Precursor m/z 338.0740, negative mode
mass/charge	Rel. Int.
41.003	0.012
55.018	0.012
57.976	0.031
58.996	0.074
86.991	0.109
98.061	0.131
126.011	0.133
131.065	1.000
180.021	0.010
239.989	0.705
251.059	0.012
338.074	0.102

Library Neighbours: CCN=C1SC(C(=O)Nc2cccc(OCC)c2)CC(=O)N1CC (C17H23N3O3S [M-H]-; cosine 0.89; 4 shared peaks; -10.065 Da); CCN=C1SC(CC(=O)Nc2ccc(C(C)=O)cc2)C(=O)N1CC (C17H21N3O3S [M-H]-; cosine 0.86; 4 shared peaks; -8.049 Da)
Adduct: [M-H]-
Candidate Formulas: C11H21Cl2F2NO4 (-0.9 ppm), C15H18ClN3O2S (+1.3 ppm), C8H17F3N3O6P (+1.7 ppm), C11H8F3N9O (+2.6 ppm), C13H14FN5O3S (+3.4 ppm); 47 CHNOPSFCl formulas within 5 ppm
Formula: C15H18ClN3O2S
Fragments: 239.989 C10H7ClNO2S-, 131.065 C5H11N2S-, 126.011 C6H5ClN-, 98.061 C5H8NO-, 86.991 C3H3OS-, 58.996 C2H3S-, 57.976 CNS-
Groups: amide, lactam, thioether, benzene ring, aryl chloride
Smiles: CCN=C1SC(C(=O)Nc2ccc(Cl)cc2)CC(=O)N1CC
Instrument: Orbitrap ID-X, MSn scans merged into one pseudo-MS2
Collision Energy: merged NCE 15/20/40/60
